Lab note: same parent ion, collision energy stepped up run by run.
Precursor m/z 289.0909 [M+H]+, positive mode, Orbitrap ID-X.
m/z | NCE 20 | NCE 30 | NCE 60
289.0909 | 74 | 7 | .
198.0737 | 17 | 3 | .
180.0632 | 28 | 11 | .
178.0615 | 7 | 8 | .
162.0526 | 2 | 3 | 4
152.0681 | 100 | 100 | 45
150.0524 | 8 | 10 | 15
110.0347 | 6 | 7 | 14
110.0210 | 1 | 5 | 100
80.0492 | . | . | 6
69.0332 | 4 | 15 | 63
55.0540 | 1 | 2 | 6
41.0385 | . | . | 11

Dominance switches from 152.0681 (C6H9F3N+) to 110.0210 (C3H3F3N+) across the collision energy range.
Main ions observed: 152.0681 C6H9F3N+; 150.0524 C6H7F3N+; 110.0347 C4H4N3O+; 110.0210 C3H3F3N+; 41.0385 C3H5+
Formula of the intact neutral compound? C11H11F3N4O2
In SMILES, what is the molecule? FC(F)(F)CN1CCC(c2nc(-c3cocn3)no2)C1
